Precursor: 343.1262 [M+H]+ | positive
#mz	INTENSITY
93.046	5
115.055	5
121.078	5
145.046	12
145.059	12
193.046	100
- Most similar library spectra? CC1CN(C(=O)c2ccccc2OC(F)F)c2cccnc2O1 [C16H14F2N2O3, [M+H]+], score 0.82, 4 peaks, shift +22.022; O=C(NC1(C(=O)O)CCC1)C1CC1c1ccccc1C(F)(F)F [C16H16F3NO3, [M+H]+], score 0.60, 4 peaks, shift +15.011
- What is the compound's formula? C19H16F2N2O2
- Exam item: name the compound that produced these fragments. N-[4-({[5-(2,6-difluorophenyl)furan-2-yl]methyl}amino)phenyl]acetamide
- Enter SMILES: CC(=O)Nc1ccc(NCc2ccc(-c3c(F)cccc3F)o2)cc1
- Which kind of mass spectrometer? Bruker timsTOF Pro 2
- Collision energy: 40 eV
- Collision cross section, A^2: 185.3
